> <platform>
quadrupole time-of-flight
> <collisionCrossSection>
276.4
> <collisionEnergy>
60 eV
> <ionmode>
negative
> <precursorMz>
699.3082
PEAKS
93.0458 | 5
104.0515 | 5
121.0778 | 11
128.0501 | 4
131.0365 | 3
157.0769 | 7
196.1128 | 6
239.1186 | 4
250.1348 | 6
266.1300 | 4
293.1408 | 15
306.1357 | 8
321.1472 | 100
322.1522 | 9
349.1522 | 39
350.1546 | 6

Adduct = [2M-H]-
Formula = C17H18N8O
Smiles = O=C(Nc1ccc(-c2nnn[nH]2)cc1)C1CCN(c2cnccn2)CC1
